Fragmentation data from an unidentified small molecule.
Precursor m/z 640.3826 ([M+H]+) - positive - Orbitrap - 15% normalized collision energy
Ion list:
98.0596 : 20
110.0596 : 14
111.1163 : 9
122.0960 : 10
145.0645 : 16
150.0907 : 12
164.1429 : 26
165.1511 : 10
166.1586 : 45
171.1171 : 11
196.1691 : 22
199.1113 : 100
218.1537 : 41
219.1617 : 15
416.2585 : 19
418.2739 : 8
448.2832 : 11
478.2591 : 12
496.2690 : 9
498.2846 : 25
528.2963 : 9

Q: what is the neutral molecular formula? C37H53NO8. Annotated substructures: lactone, alcohol. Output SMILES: C12(O)C3=CC=CC(C)CC(C)=CCC4CC(CC5(CC(=NOC)C(C)C(C(C)=CC(C)C)O5)O4)OC(=O)C1C=C(C)C(O)C2OC3. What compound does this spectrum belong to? Moxidectin.
